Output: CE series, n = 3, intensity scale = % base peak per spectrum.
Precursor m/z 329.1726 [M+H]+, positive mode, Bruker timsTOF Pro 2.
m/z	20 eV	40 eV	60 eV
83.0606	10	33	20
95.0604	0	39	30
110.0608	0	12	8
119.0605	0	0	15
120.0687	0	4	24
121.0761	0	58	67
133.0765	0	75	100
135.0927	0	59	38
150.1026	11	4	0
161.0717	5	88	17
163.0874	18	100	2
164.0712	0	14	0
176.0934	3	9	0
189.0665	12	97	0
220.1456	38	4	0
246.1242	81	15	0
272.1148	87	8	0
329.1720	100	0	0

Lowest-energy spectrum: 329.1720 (C16H21N6O2+) on top. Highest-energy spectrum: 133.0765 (C8H9N2+) on top.
fragments	272.1148 C13H14N5O2+; 246.1242 C13H16N3O2+; 220.1456 C12H18N3O+; 189.0665 C10H9N2O2+; 164.0712 C9H10NO2+; 163.0874 C9H11N2O+; 161.0717 C9H9N2O+; 150.1026 C8H12N3+
formula	C16H20N6O2
smiles	N(C(=O)C1CCC(=O)N(C2CC2)C1c1nccn1C)c1cn[nH]c1
